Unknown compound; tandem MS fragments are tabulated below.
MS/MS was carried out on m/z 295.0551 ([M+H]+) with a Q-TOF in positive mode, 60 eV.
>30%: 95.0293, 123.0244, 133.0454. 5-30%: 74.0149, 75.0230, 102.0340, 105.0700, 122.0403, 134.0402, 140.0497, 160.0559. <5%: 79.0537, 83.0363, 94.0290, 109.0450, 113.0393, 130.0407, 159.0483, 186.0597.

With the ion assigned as [M+H]+, the free molecule has mass 295.0551 - 1.0073 = 294.0478.
Of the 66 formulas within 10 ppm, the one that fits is C13H11FN2O3S (+1.3 ppm, RDBE 9).
Reading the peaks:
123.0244 C7H4FO+, loss of C6H8N2O2S
122.0403 C7H5FN+, loss of C6H7NO3S
109.0450 C7H6F+, loss of C6H6N2O3S; fluorobenzyl
102.0340 C7H4N+, loss of C6H8FNO3S
95.0293 C6H4F+, loss of C7H8N2O3S
75.0230 C6H3+, loss of C7H9FN2O3S
74.0149 C6H2+, loss of C7H10FN2O3S
Verdict: CS(=O)(=O)c1ccc(NC(=O)c2ccccc2F)cn1 (formula C13H11FN2O3S).
